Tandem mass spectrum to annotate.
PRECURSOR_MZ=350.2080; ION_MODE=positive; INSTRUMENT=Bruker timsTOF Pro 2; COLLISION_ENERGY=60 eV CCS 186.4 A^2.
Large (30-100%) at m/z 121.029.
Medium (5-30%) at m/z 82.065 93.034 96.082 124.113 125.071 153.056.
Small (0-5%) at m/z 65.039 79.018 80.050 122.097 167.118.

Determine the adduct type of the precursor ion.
[M+H]+
Deduce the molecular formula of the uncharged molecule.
C18H27N3O4
Which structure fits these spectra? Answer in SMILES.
C=CCN1CCC(NC(=O)N(C)Cc2cc(C(=O)OC)c(C)o2)CC1
